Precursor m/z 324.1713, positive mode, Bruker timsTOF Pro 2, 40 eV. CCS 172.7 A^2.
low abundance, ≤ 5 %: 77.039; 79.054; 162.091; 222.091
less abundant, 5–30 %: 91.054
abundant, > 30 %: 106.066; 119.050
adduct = [M+H]+
formula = C19H21N3O2
smiles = C(c1cccc(C(=O)N(C)C)c1)N1CC(=O)Nc2ccccc2C1
